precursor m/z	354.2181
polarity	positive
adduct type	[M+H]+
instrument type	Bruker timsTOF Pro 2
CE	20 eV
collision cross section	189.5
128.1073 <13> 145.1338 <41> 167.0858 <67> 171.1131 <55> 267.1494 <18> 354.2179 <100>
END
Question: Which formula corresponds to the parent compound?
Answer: C21H27N3O2
Question: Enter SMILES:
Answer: CC(CN1CCOCC1)NC(=O)NC(c1ccccc1)c1ccccc1
Question: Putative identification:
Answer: 1-(diphenylmethyl)-3-[1-(morpholin-4-yl)propan-2-yl]urea
